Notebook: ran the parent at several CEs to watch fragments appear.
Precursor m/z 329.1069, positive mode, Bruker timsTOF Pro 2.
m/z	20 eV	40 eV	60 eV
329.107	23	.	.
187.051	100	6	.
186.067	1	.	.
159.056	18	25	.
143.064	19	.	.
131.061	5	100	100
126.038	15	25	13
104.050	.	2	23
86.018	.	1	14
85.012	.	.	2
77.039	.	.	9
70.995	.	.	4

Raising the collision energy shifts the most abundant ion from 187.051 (C10H7N2O2+) to 131.061 (C8H7N2+).
Adduct: [M+H]+
Fragments: 187.051 C10H7N2O2+; 159.056 C9H7N2O+; 143.064 C6H11N2S+; 131.061 C8H7N2+; 126.038 C6H8NS+
Formula: C16H16N4O2S
Smiles: Cc1nc(CNC(=O)Cn2c(=O)cnc3ccccc32)sc1C
Name: N-[(4,5-dimethyl-1,3-thiazol-2-yl)methyl]-2-(2-oxo-1,2-dihydroquinoxalin-1-yl)acetamide
